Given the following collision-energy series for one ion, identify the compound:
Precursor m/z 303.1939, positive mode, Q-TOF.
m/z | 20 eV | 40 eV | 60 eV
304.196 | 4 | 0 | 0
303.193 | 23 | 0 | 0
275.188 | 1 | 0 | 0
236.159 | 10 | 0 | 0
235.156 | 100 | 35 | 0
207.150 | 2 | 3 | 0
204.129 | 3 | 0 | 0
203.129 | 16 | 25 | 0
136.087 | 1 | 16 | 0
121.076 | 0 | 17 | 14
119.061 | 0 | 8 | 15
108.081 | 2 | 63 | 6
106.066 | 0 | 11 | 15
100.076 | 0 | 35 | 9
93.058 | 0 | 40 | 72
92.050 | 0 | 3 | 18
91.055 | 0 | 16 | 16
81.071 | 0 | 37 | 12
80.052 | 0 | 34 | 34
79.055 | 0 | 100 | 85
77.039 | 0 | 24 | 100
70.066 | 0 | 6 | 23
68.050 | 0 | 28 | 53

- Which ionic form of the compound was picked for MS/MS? [M+H]+
- Composition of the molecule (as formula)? C15H22N6O
- Please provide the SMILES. COC1CC(c2ncc[nH]2)N(Cc2cn(CC3CC3)nn2)C1
